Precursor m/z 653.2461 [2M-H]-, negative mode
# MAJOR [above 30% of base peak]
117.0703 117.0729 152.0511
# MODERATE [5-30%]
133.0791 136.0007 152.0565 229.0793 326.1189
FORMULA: C19H18FNO3
PRECURSOR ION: C38H35F2N2O6-
RDBE: 11
SMILES: Cc1c(F)cccc1C(=O)N1CC(C(=O)O)C(c2ccccc2)C1
NAME: rac-(3R,4R)-1-(3-fluoro-2-methylbenzoyl)-4-phenylpyrrolidine-3-carboxylic acid
INSTRUMENT: Bruker timsTOF Pro 2
COLLISION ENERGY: 60 eV
CCS: 253.5
